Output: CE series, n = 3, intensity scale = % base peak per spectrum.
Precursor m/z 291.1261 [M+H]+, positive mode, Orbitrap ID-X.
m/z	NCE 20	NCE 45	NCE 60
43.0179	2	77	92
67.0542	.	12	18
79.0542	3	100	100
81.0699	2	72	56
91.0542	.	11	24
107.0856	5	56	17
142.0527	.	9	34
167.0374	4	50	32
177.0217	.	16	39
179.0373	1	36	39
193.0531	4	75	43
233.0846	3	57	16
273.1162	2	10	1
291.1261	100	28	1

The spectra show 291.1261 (C16H20ClN2O+) as the strongest signal at low energy, with 79.0542 (C6H7+) taking its place at high energy.
1. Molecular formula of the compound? C16H19ClN2O
2. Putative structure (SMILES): c1cc(N2C3CCC2CC(C)(O)C3)c(C)c(Cl)c1C#N
